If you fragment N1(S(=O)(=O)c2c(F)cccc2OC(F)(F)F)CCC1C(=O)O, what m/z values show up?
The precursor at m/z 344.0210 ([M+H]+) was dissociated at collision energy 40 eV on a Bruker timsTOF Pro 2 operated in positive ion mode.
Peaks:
242.974:629 226.979:52 206.023:42 193.028:168 176.982:550 141.027:59 132.992:66 129.015:999 127.036:82 113.021:130 110.017:358 101.021:77
CCS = 158.1
